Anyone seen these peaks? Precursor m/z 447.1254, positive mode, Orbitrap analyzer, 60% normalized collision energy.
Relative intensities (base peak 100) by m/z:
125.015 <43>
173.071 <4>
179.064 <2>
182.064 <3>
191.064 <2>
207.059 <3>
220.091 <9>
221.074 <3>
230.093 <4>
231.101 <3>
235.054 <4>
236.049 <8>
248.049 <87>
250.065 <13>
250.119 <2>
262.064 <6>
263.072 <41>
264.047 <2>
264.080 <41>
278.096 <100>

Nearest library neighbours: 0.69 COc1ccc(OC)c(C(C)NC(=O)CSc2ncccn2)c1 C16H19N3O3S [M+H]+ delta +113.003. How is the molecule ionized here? [M+H]+. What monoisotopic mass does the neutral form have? 446.1179. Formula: C21H23ClN4O3S. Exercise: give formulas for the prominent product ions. 264.080 C12H14N3O2S+; 250.065 C11H12N3O2S+; 248.049 C11H10N3O2S+; 220.091 C11H14N3S+; 125.015 C7H6Cl+. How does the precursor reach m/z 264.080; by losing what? C9H10ClNO. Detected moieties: amide; thioether; benzene ring; pyridine; pyrimidine; aryl chloride. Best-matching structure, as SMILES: CCCc1cnc2c(c1SCC(=O)NCc1ccccc1Cl)c(=O)n(C)c(=O)n2C.
